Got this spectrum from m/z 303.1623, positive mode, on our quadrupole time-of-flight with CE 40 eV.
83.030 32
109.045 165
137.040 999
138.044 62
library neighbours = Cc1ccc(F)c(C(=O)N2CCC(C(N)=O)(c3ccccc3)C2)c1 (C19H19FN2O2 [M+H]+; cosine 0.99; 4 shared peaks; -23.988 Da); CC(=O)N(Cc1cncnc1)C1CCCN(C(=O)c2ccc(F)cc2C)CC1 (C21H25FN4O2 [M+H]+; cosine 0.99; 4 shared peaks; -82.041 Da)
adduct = [M+H]+
neutral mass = 302.1543
formula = C16H19FN4O
smiles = Cc1cccc(C(=O)N2CCC(Cn3cncn3)CC2)c1F
